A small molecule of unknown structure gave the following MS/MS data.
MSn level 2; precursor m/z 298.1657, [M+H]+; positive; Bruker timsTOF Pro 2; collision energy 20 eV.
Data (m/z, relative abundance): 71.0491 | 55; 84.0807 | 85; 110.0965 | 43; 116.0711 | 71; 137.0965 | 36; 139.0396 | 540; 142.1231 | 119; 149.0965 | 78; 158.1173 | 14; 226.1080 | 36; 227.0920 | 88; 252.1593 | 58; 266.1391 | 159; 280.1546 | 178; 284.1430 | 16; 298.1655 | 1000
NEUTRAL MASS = 297.1576
PRECURSOR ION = C15H24NO5+
FRAGMENTS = 280.1546 C15H22NO4+, 266.1391 C14H20NO4+, 139.0396 C7H7O3+
NEUTRAL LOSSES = H2O (water) to 280.1546, CH4O (methanol) to 266.1391
FORMULA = C15H23NO5
RDBE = 5
GROUPS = amide; alcohol; methoxy; morpholine; furan
SMILES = COCC1CN(C(=O)c2oc(CO)cc2C)CC(C)(C)O1
